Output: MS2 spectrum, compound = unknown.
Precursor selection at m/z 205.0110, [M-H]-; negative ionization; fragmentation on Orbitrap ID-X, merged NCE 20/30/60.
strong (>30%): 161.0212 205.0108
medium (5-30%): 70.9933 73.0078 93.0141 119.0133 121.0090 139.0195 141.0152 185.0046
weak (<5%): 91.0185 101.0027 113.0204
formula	C8H5F3O3
smiles	O=C(O)c1ccc(C(F)(F)F)c(O)c1
